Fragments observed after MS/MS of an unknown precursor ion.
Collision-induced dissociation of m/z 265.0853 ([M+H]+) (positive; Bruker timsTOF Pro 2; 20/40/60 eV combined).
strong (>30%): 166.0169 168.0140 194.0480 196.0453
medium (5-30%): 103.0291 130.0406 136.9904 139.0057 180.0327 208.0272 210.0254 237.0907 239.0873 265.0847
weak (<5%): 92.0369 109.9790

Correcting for [M+H]+, the parent compound comes out at 265.0853 - 1.0073 = 264.0780 Da.
Elemental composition C12H13ClN4O (+0.9 ppm, RDBE 8), picked from 30 formulas within 10 ppm.
How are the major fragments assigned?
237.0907 C11H14ClN4+, loss of carbon monoxide (CO)
208.0272 C9H7ClN3O+, loss of C3H7N
194.0480 C9H9ClN3+, loss of C3H5NO
166.0169 C7H5ClN3+, loss of C5H9NO
136.9904 C6H2ClN2+, loss of C6H12N2O
Assign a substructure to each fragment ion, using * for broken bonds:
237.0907 *NCCCN(c1ncc(C#N)cc1Cl)C(*)C
208.0272 *C(=O)C(C)N(*)c1ncc(C#N)cc1Cl
166.0169 *CN(*)c1ncc(C#N)cc1Cl
136.9904 *c1ncc(C#N)cc1Cl
Correct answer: n1cc(C#N)cc(Cl)c1N1CCCNC(=O)C1C with formula C12H13ClN4O
